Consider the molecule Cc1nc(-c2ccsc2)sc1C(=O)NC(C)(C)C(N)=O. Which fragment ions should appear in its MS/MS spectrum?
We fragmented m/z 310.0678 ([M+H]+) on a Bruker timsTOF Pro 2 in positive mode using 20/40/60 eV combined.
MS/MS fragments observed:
peak_mz = [110.0062,126.9675,179.9945,207.9895,265.0473,310.0683]
y = [22.1,71.8,17.8,51.4,100.0,38.7]
CCS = 173.4
